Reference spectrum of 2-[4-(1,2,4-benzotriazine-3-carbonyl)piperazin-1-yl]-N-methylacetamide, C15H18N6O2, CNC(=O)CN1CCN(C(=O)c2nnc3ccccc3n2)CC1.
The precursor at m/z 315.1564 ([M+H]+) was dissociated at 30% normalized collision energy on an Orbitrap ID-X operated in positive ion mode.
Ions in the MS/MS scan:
**Low [≤ 5 %]** 228.1137	227.0928	97.0759
**Mid [5–30 %]** 315.1561	201.0770	99.0915	98.0837
**High [> 30 %]** 256.1191
